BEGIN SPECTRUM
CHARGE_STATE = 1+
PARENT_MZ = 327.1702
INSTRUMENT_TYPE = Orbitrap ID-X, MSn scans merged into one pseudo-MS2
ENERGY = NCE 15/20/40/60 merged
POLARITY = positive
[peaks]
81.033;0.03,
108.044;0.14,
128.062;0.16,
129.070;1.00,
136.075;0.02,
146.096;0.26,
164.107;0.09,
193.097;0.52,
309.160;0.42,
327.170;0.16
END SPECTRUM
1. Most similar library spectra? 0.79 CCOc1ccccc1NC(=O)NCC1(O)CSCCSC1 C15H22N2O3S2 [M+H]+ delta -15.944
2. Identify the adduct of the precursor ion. [M+H]+
3. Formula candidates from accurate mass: C19H22N2O3 (-0.4 ppm), C10H24FN6O3P (-0.7 ppm), C11H24ClFN6O2 (-1.2 ppm), C14H23ClN6O (+2.3 ppm); 18 CHNOPSFCl formulas within 5 ppm
4. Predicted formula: C19H22N2O3
5. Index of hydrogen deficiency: 10
6. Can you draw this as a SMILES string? CCOc1ccc(NC(=O)NCC2(O)Cc3ccccc3C2)cc1
